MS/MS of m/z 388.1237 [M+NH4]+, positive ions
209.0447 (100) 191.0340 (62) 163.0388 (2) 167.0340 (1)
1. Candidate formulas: C16H18O10 (-0.3 ppm), C10H17ClF2N8OS (-1.0 ppm), C20H16ClFN2O2 (+3.9 ppm), C10H19F4N2O6P (-4.9 ppm), C10H14ClF3N8O2 (+5.0 ppm); 71 CHNOPSFCl formulas within 5 ppm
2. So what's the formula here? C16H18O10
3. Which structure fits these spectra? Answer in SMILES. O=C(O)C=Cc1cc2c(cc1OC1OC(CO)C(O)C(O)C1O)OCO2
4. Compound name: Thyrsifloside
5. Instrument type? Orbitrap ID-X
6. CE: NCE 20
